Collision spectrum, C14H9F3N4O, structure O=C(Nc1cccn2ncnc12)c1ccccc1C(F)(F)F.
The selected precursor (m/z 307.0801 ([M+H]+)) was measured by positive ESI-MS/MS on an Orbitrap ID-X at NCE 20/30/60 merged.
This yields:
[
82.0286 [7]
93.0446 [6]
118.0399 [5]
145.0260 [18]
173.0209 [28]
219.0668 [6]
220.0745 [18]
249.0572 [5]
267.0677 [25]
269.0637 [4]
289.0697 [100]
307.0803 [72]
]
